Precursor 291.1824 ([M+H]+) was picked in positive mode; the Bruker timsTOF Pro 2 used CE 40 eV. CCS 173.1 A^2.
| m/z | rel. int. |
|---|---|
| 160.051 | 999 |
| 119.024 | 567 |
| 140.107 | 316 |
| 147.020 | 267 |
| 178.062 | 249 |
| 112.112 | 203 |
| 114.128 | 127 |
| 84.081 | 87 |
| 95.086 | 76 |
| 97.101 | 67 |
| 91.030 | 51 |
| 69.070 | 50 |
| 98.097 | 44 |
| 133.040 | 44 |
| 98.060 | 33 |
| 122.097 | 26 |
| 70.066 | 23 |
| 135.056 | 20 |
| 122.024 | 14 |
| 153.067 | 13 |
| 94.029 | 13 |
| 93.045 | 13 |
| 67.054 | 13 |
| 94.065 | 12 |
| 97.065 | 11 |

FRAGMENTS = 160.051 C8H6N3O+; 140.107 C8H14NO+; 119.024 C6H3N2O+
FORMULA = C15H22N4O2
RDBE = 7
GROUPS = amide; urea; pyridine; long alkyl chain
SMILES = CNC(=O)c1cccc(NC(=O)N2CCCCCCC2)n1
